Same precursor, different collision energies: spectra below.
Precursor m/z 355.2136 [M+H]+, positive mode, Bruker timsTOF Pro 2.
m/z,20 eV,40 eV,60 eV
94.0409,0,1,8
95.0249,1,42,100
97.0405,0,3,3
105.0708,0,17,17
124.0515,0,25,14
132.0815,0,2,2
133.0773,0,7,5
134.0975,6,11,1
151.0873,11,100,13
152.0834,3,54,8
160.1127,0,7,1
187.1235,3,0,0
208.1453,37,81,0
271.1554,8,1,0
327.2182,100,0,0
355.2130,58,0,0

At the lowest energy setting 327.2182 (C19H27N4O+) is the base peak; at the highest, 95.0249 (C4H3N2O+) is.
1. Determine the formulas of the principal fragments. 327.2182 C19H27N4O+; 208.1453 C11H18N3O+; 152.0834 C7H10N3O+; 151.0873 C8H11N2O+; 134.0975 C9H12N+; 124.0515 C5H6N3O+; 105.0708 C8H9+; 95.0249 C4H3N2O+
2. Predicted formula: C20H26N4O2
3. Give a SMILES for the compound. CC(C)Cn1nccc1C(=O)N1CCCNC(=O)C1Cc1ccccc1
